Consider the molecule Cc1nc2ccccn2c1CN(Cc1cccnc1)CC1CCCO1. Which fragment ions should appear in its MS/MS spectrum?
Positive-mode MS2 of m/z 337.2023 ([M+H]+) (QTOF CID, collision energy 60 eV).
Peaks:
92.0502: 100% <C6H6N+>;
133.0769: 84% <C8H9N2+>;
145.0768: 52% <C9H9N2+>;
78.0342: 14% <C5H4N+>;
65.0392: 8% <C5H5+>;
130.0666: 7% <C9H8N+>;
94.0656: 6% <C6H8N+>;
118.0528: 4% <C7H6N2+>;
131.0611: 4% <C8H7N2+>;
132.0688: 4% <C8H8N2+>;
119.0606: 3% <C7H7N2+>;
121.0770: 2% <C7H9N2+>;
161.1091: 2% <C10H13N2+>;
144.0687: 2% <C9H8N2+>;
207.0922: 2%;
172.0866: 2% <C10H10N3+>
CCS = 174.4
